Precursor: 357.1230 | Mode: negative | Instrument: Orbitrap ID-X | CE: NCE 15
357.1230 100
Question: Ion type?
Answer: [M+Cl]-
Question: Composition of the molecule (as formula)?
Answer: C17H18N6O
